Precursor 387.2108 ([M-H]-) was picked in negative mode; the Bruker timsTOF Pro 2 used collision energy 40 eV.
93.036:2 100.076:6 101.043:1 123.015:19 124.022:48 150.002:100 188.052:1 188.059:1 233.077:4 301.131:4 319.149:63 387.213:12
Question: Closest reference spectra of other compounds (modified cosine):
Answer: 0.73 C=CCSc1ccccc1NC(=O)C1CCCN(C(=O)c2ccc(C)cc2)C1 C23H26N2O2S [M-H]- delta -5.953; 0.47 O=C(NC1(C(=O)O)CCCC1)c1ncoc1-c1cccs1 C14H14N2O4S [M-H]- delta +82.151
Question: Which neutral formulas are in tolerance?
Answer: C22H32N2O2S (-1.0 ppm), C14H31ClF2N6O2 (+4.0 ppm), C22H29FN2O3 (+4.8 ppm), C25H28N2O2 (+7.7 ppm); 66 CHNOPSFCl formulas within 10 ppm
Question: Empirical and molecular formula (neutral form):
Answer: C22H32N2O2S
Question: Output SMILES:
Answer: CC(C)(C)C(=O)N1CCC(C(=O)Nc2ccccc2SC2CCCC2)CC1
